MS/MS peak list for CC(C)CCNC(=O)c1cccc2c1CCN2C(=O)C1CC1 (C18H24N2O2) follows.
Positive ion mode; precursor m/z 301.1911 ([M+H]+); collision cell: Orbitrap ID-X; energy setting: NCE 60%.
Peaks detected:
s (>30%)	69.0332 [C4H5O+],118.0648 [C8H8N+],120.0805 [C8H10N+],146.0597 [C9H8NO+]
m (5-30%)	41.0384 [C3H5+],43.0541 [C3H7+],160.1119 [C11H14N+],189.0656 [C10H9N2O2+]
w (<5%)	46.0286 [CH4NO+],69.0696 [C5H9+],71.0852 [C5H11+],128.0491 [C9H6N+],163.0863 [C9H11N2O+],171.0555 [C10H7N2O+],172.0392 [C10H6NO2+],188.1069 [C12H14NO+],214.0864 [C13H12NO2+]
